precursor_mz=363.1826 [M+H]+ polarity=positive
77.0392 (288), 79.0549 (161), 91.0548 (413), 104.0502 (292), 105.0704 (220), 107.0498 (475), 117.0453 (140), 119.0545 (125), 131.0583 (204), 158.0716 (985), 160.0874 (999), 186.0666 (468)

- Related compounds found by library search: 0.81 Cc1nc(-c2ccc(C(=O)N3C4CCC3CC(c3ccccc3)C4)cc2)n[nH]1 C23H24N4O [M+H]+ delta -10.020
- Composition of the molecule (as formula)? C21H22N4O2
- Which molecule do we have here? N-{[2-(cyclopropylmethoxy)phenyl]methyl}-4-(1-methyl-1H-1,2,4-triazol-3-yl)benzamide
- Structure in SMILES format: Cn1cnc(-c2ccc(C(=O)NCc3ccccc3OCC3CC3)cc2)n1
- MS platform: Bruker timsTOF Pro 2
- CE: 60 eV
- Collision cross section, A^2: 195.8
